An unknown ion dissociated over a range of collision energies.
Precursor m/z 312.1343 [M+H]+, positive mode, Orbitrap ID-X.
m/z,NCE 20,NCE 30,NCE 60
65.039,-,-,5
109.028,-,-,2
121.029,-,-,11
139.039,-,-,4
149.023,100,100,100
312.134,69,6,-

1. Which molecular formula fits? C17H17N3O3
2. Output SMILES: O=C(c1ccc2c(c1)OCO2)N1CCC(Nc2cccnc2)C1
